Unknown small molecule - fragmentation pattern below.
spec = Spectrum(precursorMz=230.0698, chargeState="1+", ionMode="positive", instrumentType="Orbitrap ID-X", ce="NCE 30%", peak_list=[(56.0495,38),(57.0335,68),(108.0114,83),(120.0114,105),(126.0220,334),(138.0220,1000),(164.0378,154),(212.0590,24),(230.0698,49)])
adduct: [M+H]+
formula: C6H15NO6S
name: TES
smiles: O=S(=O)(O)CCNC(CO)(CO)CO
